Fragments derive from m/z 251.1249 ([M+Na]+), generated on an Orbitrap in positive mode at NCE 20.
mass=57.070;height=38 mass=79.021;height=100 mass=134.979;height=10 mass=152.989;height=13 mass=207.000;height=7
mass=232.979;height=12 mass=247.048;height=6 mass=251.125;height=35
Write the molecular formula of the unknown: C12H20O4. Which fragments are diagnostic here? 57.070 = butyl cation. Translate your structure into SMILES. CCCCOC(=O)C=CC(=O)OCCCC. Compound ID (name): Dibutyl. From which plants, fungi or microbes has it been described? Festuca rubra, Festuca arundinacea.
